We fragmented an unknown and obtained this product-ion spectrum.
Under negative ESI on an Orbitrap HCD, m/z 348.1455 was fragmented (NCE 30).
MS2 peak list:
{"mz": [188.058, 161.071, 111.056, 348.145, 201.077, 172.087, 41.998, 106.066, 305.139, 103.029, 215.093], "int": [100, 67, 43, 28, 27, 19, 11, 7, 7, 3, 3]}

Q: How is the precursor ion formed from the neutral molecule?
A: [M-H]-
Q: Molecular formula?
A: C19H19N5O2
Q: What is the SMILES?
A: Cc1ccccc1NC(=O)Cn1nc(-c2cccnc2)n(C2CC2)c1=O
